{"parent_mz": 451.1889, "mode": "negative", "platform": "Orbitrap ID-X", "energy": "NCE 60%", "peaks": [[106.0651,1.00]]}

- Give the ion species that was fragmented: [M-H]-
- Monoisotopic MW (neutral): 452.1961
- Which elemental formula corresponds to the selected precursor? C26H23N6O2-
- what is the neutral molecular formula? C26H24N6O2
- Unsaturation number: 18
- Identify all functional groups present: amide; benzene ring
- Canonical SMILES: CC1=C(C(=O)Nc2ccccc2C)C(c2ccccc2OCc2ccccc2)n2nnnc2N1
- Proper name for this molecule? 7-[2-(benzyloxy)phenyl]-5-methyl-N-(2-methylphenyl)-4,7-dihydrotetraazolo[1,5-a]pyrimidine-6-carboxamide
